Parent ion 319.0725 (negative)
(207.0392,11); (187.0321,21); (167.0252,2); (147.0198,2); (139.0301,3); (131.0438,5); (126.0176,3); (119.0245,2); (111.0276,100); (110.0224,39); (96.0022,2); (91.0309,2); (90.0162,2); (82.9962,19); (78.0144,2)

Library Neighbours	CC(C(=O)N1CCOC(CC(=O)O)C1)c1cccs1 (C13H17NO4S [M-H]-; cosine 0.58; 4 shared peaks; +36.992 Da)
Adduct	[M-H]-
Neutral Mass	320.0806
Formula	C13H15F3N2O2S
Smiles	CCc1ccsc1C(=O)NC1CCN(CC(F)(F)F)C1=O
Name	3-ethyl-N-[2-oxo-1-(2,2,2-trifluoroethyl)pyrrolidin-3-yl]thiophene-2-carboxamide
Instrument	Bruker timsTOF Pro 2
Collision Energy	40 eV
Ccs	169.2
